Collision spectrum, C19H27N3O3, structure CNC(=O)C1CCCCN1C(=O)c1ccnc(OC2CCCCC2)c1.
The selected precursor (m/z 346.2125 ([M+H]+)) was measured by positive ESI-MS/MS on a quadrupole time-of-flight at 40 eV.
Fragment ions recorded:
BIG PEAKS: [205.0977 [C11H13N2O2+] / 122.0243 [C6H4NO2+]]
MID-SIZE PEAKS: [94.0300 [C5H4NO+]]
